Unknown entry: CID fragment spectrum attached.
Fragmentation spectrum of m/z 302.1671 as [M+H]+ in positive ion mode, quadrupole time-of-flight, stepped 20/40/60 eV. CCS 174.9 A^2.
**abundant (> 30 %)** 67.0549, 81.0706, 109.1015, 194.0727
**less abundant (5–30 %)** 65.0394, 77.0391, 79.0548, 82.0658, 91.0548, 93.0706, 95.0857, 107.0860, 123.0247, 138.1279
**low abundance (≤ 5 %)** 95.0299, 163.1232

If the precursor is [M+H]+, then M = 302.1671 - 1.0073 = 301.1598 Da.
Candidate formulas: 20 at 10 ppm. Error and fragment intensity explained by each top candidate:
C19H24ClN +0.3 ppm, 93%
C17H20FN3O +2.6 ppm, 100%
C15H25FNO2P -2.9 ppm, 100%
C20H19N3 +6.4 ppm, 99%
C10H17F2N9 +7.7 ppm, 94%
Tie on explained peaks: C17H20FN3O vs C15H25FNO2P. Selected C17H20FN3O at +2.6 ppm, RDBE 9.
Major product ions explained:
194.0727 C9H9FN3O+, loss of C8H12
138.1279 C9H16N+, loss of C8H5FN2O
109.1015 C8H13+, loss of C9H8FN3O
95.0857 C7H11+, loss of C10H10FN3O
82.0658 C5H8N+, loss of C12H13FN2O
81.0706 C6H9+, loss of C11H12FN3O
67.0549 C5H7+, loss of C12H14FN3O
Verdict: CC(NCc1noc(-c2ccccc2F)n1)C1CC1C1CC1 (formula C17H20FN3O).
